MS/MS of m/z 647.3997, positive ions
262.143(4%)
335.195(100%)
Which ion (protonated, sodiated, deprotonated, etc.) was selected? [2M+Na]+
State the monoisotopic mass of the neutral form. 312.2049
What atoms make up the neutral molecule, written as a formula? C16H28N2O4
Q: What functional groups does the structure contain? amide, alcohol, piperidine
Putative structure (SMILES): CNC(=O)CC1(O)CCCN(C(=O)COCC2CCCC2)C1
MS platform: Bruker timsTOF Pro 2
Energy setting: 20/40/60 eV combined
CCS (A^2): 249.8
